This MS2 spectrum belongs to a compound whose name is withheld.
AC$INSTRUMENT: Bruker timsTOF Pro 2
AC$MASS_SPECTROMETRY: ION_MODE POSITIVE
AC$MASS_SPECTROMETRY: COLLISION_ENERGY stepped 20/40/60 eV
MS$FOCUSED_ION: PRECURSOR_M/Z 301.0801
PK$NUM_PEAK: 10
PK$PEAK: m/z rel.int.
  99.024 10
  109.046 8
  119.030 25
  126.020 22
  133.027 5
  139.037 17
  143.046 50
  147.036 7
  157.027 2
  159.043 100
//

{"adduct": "[M+H]+", "formula": "C13H11F3N2O3", "smiles": "COc1cc(C(=O)NC(C)c2cc(F)c(F)c(F)c2)on1"}
